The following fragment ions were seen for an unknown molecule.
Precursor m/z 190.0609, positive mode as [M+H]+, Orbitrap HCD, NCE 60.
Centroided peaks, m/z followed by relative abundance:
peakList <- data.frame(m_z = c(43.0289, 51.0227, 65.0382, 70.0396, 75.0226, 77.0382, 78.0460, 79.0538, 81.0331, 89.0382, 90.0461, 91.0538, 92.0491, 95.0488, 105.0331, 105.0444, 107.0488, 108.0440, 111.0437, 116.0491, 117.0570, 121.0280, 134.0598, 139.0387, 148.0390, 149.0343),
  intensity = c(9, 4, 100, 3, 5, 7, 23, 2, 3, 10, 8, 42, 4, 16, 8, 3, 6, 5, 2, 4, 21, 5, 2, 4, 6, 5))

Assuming [M+H]+, what neutral mass results? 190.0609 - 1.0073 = 189.0536 Da.
For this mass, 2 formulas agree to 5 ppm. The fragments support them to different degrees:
C9H7N3O2 -1.1 ppm, 99%
C6H11ClF3N +2.2 ppm, 0%
Checked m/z 95.0488 again - fits C6H7O+ under C9H7N3O2, nothing fits under C6H11ClF3N.
Note: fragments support C9H7N3O2 best. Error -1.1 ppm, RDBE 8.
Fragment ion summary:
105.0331 C7H5O+, loss of C2H3N3O; benzoyl
95.0488 C6H7O+, loss of C3HN3O
89.0382 C7H5+, loss of C2H3N3O2
78.0460 C6H6+, loss of C3H2N3O2
77.0382 C6H5+, loss of C3H3N3O2; phenyl
Proposed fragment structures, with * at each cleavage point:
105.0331 *C(=O)c1ccc(*)cc1
78.0460 *c1ccc(*)cc1
77.0382 *c1ccc(*)cc1
Our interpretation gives 4-(1H-1,2,3-triazol-1-yl)benzoic acid (C9H7N3O2): O=C(O)c1ccc(-n2ccnn2)cc1
